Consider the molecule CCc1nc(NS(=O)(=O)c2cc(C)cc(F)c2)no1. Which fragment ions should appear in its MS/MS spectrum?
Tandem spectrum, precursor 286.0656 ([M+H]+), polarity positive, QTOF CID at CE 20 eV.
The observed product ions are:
**Dominant [> 30 %]** 166.078, 286.066 [C11H13FN3O3S+]
**Intermediate [5–30 %]** 109.046 [C7H6F+], 124.057, 140.051, 151.066, 173.008 [C7H6FO2S+], 212.028, 230.040 [C8H9FN3O2S+]
**Minor [≤ 5 %]** 115.051, 182.033, 202.097
